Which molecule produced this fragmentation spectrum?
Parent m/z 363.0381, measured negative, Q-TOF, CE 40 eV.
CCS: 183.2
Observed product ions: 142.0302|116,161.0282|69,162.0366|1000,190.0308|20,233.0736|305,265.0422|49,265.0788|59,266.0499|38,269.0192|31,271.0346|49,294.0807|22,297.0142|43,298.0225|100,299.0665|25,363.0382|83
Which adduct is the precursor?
[M-H]-
Neutral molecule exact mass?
364.0449
Deduce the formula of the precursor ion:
C17H13ClFN2O2S-
Annotated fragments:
233.0736 C12H10FN2O2-, 162.0366 C9H5FNO-, 142.0302 C9H4NO-
What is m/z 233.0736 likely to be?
C12H10FN2O2-
Which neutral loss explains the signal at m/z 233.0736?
C5H3ClS
What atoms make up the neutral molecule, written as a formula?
C17H14ClFN2O2S
Calc. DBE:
11
Present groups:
amide, benzene ring, pyridine, thiophene, aryl fluoride, aryl chloride
In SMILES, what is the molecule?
c1(C(=O)N(CC)Cc2ccc(Cl)s2)cc(=O)[nH]c2ccc(F)cc12
